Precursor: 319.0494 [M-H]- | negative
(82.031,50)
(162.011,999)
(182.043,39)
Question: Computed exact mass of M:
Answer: 320.0564
Question: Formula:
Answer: C15H13ClN2O4
Question: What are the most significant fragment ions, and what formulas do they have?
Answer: 162.011 C9H5ClN-; 82.031 C4H4NO-
Question: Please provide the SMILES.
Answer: O=C(O)C1CN(C(=O)c2ccc(Cl)c3cccnc23)CCO1
Question: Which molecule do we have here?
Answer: 4-(5-chloroquinoline-8-carbonyl)morpholine-2-carboxylic acid
Question: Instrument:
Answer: Bruker timsTOF Pro 2
Question: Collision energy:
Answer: 40 eV
Question: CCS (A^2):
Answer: 173.2
